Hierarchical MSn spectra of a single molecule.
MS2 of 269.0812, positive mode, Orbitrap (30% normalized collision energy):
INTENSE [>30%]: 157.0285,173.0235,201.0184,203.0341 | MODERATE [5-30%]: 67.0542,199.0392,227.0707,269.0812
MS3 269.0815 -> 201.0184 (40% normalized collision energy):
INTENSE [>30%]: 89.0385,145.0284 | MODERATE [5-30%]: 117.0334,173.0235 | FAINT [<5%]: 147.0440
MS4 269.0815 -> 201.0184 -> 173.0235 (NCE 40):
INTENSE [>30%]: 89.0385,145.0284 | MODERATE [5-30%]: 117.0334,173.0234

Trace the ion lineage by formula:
C16H13O4+ -(C5H8)-> C11H5O4+ -(CO)-> C10H5O3+
Which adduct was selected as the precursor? [M+H-H2O]+. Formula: C16H14O5. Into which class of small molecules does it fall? Phenylpropanoids and polyketides > Coumarins and derivatives > Furanocoumarins. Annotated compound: Heraclenin. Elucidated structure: CC1(C)OC1COc1c2occc2cc2ccc(=O)oc12.
